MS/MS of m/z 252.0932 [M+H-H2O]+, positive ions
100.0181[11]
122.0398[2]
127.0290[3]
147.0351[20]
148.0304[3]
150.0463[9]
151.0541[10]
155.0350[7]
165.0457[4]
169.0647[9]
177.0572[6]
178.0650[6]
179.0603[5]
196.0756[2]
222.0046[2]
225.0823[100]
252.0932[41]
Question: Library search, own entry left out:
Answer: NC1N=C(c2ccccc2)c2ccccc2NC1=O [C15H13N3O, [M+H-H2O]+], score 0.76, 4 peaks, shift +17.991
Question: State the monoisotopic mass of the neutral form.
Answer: 269.0964
Question: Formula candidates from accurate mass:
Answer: C9H20ClN3O2S (0.0 ppm), C15H12FN3O (+0.2 ppm), C7H14ClF2N7 (-0.9 ppm); 8 CHNOPSFCl formulas within 5 ppm
Question: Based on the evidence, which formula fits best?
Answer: C15H12FN3O
Question: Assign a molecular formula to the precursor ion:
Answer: C15H11FN3+
Question: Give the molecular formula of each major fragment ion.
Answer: 225.0823 C14H10FN2+; 147.0351 C8H4FN2+; 100.0181 C7H2N+
Question: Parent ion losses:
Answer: CHN (hydrogen cyanide) to 225.0823
Question: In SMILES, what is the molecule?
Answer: NC1N=C(c2ccccc2)c2cccc(F)c2NC1=O
Question: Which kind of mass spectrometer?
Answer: Orbitrap ID-X, MSn scans merged into one pseudo-MS2
Question: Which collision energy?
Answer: NCE 20/40/45/60 merged
